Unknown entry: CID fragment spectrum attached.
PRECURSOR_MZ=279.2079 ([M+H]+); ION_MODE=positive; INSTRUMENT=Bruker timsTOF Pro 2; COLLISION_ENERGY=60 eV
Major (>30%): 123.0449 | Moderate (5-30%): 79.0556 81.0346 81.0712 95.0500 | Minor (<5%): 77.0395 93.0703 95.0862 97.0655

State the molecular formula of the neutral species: C16H26N2O2. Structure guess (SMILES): CC1(C)CC(NC(=O)c2cc(C)oc2C)CC(C)(C)N1. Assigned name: 2,5-dimethyl-N-(2,2,6,6-tetramethylpiperidin-4-yl)furan-3-carboxamide.
